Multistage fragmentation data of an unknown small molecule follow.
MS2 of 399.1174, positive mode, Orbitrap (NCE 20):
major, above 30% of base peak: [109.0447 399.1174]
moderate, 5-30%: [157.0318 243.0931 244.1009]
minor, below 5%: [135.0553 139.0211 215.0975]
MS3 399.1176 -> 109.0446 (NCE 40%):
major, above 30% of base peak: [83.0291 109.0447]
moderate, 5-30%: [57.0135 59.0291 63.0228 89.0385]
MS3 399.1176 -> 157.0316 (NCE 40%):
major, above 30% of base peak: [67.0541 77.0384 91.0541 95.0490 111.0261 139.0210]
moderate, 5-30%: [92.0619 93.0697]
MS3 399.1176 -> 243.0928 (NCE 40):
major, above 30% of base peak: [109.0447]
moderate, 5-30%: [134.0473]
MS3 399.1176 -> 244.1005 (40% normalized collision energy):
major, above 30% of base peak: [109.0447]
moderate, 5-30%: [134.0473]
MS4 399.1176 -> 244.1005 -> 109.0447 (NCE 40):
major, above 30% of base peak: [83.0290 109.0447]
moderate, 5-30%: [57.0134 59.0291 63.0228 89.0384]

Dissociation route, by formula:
C21H20FN2O3S+ -(C14H14N2O3S)-> C7H6F+
C21H20FN2O3S+ -(C14H11FN2O)-> C7H9O2S+
C21H20FN2O3S+ -(C7H8O2S)-> C14H12FN2O+
adduct: [M+H]+
formula: C21H19FN2O3S
smiles: c1(S(=O)(=O)NN=Cc2ccc(OCc3ccccc3F)cc2)ccc(C)cc1
